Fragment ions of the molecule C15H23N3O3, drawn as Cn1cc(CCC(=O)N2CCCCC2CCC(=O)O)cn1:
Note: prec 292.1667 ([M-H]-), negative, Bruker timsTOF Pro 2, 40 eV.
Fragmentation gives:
110.0977 (12), 136.0769 (2), 138.0927 (15), 154.1233 (3), 156.1029 (100)
